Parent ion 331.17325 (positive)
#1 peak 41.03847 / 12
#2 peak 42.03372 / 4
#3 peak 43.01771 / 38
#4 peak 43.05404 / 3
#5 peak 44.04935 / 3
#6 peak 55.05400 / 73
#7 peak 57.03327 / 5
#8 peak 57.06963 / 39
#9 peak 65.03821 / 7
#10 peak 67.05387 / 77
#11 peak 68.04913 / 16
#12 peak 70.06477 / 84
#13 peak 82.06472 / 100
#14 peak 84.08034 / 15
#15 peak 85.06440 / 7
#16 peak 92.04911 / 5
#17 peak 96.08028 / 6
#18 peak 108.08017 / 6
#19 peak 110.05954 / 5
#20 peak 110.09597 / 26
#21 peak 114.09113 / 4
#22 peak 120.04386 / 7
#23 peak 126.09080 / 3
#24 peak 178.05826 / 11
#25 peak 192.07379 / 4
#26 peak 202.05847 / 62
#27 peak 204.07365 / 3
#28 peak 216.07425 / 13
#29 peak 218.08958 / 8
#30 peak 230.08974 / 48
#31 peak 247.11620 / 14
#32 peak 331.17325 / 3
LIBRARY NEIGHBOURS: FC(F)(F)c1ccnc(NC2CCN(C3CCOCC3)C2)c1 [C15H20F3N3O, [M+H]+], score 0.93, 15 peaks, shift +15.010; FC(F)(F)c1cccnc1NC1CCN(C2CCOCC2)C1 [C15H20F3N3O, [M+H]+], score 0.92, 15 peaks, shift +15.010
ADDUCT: [M+H]+
CANDIDATE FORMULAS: C14H25F3O5 (+1.7 ppm), C15H21F3N4O (-2.3 ppm), C17H25ClF2N2 (-4.4 ppm); 19 CHNOPSFCl formulas within 5 ppm
FORMULA: C15H21F3N4O
FRAGMENTS: 202.05847 C8H7F3N3+, 82.06472 C5H8N+, 70.06477 C4H8N+, 67.05387 C5H7+, 55.05400 C4H7+
SMILES: C1C(Nc2cc(C(F)(F)F)nc(C)n2)CCN1C1CCOCC1
INSTRUMENT: Orbitrap ID-X
COLLISION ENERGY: NCE 60%
